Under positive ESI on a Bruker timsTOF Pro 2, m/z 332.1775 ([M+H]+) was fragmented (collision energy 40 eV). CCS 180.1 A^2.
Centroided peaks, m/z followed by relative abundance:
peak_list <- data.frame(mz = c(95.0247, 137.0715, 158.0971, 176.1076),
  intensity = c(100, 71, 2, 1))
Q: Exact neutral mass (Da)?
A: 331.1696
Q: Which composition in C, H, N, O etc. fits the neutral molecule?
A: C18H22FN3O2
Q: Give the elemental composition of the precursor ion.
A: C18H23FN3O2+
Q: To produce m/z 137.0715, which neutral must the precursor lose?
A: C11H14FNO
Q: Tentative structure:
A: CC(CNC(=O)N(C)C(C)c1ccncc1)Oc1ccc(F)cc1
